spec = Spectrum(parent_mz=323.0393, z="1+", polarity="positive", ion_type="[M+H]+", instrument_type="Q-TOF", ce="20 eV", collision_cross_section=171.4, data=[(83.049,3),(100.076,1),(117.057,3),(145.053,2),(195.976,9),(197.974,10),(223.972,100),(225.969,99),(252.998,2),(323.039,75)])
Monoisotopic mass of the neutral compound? 322.0317. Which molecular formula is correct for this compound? C14H15BrN2O2. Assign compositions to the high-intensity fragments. 223.972 C9H7BrNO+, 195.976 C8H7BrN+. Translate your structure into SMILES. O=C(NC1C2COCC21)c1cc(Br)cnc1C1CC1.
